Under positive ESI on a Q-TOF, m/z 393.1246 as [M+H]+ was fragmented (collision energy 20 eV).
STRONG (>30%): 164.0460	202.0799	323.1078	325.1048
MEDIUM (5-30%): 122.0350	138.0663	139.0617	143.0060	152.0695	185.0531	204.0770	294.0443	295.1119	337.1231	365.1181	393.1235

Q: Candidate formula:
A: C17H18ClFN6O2
Q: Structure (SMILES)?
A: C(C)(C)(CNC(=O)c1cn(Cc2noc(C)n2)nn1)c1cccc(Cl)c1F
